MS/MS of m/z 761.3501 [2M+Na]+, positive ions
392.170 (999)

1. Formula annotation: C19H23N5O3
2. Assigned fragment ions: 392.170 C19H23N5NaO3+
3. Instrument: Bruker timsTOF Pro 2
4. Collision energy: stepped 20/40/60 eV
5. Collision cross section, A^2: 268.0
